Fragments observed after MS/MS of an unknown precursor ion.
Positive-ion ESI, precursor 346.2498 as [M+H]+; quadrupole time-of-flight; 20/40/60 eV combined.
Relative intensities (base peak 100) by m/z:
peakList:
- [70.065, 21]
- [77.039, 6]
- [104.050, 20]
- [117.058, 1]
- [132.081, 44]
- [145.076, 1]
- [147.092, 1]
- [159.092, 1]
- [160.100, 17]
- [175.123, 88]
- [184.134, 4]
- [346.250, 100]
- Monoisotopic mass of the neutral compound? 345.2416
- State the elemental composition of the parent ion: C20H32N3O2+
- Annotated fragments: 175.123 C11H15N2+, 160.100 C10H12N2+, 132.081 C9H10N+, 104.050 C7H6N+, 70.065 C4H8N+
- Identify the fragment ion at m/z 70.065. C4H8N+
- Lost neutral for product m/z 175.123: C9H17NO2
- Which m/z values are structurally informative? 77.039 = phenyl
- Assigned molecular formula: C20H31N3O2
- rdbe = 7
- Functional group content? amide; methoxy; tertiary amine; aniline nitrogen; benzene ring; piperidine; piperazine
- Write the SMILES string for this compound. C(CC(=O)N1CCC(COC)CC1)N1CCN(c2ccccc2)CC1
